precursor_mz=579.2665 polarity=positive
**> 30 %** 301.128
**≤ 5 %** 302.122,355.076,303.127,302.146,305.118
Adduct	[2M+Na]+
Neutral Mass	278.1379
Formula	C13H18N4O3
Fragments	301.128 C13H18N4NaO3+
Instrument	Bruker timsTOF Pro 2
Collision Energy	20 eV
Ccs	224.6
